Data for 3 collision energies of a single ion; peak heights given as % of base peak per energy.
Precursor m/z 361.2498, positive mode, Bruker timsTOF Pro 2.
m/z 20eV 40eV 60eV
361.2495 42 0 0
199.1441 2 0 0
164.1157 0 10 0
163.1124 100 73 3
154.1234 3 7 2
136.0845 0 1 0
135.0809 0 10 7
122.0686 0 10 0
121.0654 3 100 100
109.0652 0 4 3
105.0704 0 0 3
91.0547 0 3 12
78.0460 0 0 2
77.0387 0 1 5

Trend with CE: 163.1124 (C11H15O+) dominant early, 121.0654 (C8H9O+) dominant late.
How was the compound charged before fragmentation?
[M+H]+
What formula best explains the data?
C21H32N2O3
Structural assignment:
COc1ccc(C(NC(=O)CN2CCOC3(CCCC3)C2)C(C)C)cc1
